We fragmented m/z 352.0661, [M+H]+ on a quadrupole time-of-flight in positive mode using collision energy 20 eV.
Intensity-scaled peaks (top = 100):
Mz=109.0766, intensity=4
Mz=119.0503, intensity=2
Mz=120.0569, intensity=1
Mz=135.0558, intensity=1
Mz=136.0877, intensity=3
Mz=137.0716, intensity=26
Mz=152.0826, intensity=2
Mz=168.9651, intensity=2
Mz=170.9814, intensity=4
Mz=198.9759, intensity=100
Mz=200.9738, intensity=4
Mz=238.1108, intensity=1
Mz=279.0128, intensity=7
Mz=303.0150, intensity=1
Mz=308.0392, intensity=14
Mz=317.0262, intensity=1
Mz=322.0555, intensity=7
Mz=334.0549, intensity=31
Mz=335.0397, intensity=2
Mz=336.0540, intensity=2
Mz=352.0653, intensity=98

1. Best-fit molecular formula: C15H18BrN3O2
2. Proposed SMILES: COc1c(Br)cccc1CNC1CCOC1c1ccn[nH]1
